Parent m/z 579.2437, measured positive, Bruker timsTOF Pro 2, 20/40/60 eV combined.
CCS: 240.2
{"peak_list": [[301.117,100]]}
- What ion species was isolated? [2M+Na]+
- Neutral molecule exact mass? 278.1267
- Formula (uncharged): C14H18N2O4
- What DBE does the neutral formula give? 7
